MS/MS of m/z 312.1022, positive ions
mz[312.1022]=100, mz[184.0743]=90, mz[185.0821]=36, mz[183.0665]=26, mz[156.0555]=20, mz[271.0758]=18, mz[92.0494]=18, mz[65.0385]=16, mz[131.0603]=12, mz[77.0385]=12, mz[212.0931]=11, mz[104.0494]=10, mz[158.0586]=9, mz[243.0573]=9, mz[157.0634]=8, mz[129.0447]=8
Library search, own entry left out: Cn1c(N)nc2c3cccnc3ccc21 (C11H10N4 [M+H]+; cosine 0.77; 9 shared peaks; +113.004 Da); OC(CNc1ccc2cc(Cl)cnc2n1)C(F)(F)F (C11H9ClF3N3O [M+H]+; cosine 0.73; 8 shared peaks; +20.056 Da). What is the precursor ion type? [M+H]+. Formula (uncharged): C14H13N7S. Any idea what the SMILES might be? CC1=Nn2c(nnc2-c2cnn(-c3ccccc3)c2N)SC1. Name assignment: 4-(6-methyl-7H-[1,2,4]triazolo[3,4-b][1,3,4]thiadiazin-3-yl)-1-phenyl-1H-pyrazol-5-ylamine. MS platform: Orbitrap ID-X, MSn scans merged into one pseudo-MS2. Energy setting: stepped or merged NCE 20/40/45/60.
